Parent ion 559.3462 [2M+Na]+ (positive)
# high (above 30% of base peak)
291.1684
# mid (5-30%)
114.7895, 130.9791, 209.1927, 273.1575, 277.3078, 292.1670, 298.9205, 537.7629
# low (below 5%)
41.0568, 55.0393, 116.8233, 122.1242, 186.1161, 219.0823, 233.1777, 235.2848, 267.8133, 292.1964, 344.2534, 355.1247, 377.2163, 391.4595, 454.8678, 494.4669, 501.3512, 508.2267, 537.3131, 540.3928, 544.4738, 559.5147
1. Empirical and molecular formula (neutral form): C14H24N2O3
2. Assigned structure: C(=O)(CCC1(C)CCC(=O)N1)N1CCC(C)C(O)C1
3. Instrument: Bruker timsTOF Pro 2
4. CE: 60 eV
5. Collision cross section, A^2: 273.6
